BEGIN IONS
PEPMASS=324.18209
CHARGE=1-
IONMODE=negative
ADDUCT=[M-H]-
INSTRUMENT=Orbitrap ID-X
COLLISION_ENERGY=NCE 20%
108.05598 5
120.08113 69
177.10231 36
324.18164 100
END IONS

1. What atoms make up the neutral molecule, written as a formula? C18H23N5O
2. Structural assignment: Cc1cc(C)cc(NC(=O)N(C)C2CN(c3ccc(C)nn3)C2)c1
3. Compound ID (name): 1-(3,5-dimethylphenyl)-3-methyl-3-[1-(6-methylpyridazin-3-yl)azetidin-3-yl]urea
